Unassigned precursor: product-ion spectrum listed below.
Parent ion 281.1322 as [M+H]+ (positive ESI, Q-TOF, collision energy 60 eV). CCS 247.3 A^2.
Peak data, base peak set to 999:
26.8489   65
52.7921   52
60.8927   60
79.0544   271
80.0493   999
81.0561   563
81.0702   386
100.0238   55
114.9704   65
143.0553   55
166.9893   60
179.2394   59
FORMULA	C14H20N2O2S
RDBE	6
SMILES	N(C(=O)NC1C2CCC(C2)C1CO)c1ccc(C)s1
